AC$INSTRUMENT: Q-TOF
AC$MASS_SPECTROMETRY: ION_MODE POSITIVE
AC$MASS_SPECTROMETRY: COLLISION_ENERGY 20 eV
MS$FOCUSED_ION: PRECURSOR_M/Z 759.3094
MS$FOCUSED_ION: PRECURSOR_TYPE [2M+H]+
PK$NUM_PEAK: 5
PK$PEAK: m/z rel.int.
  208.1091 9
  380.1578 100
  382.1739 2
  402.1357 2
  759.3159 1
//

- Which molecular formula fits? C19H20F3N3O2
- MS2 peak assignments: 380.1578 C19H21F3N3O2+
